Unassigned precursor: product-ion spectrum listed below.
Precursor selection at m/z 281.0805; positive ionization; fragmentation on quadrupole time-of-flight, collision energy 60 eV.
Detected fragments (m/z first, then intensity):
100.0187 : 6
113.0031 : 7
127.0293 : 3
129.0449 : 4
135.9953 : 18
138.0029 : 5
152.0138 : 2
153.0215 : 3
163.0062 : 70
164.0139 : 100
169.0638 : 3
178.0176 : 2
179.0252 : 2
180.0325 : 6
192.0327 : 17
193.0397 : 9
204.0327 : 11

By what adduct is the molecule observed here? [M+H]+. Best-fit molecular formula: C12H13ClN4O2. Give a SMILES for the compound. CNC(=O)C(O)CNc1ccc2cc(Cl)cnc2n1.
